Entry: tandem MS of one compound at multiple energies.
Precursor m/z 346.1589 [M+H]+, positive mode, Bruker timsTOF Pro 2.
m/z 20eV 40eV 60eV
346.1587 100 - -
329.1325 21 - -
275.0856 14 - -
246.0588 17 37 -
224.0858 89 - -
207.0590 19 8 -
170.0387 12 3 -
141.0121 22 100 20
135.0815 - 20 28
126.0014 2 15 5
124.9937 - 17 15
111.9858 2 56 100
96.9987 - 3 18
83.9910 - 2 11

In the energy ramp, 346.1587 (C18H24N3O2S+) starts as the base peak and 111.9858 (C4H2NOS+) ends as it.
Fragments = 329.1325 C18H21N2O2S+; 224.0858 C10H14N3OS+; 207.0590 C10H11N2OS+; 170.0387 C6H8N3OS+; 141.0121 C5H5N2OS+; 135.0815 C9H11O+; 126.0014 C5H4NOS+; 124.9937 C5H3NOS+
Formula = C18H23N3O2S
Name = 1-{4-[4-(2,5-dimethylphenoxy)piperidine-1-carbonyl]-1,3-thiazol-2-yl}methanamine
Smiles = c1cc(C)c(OC2CCN(C(=O)c3csc(CN)n3)CC2)cc1C
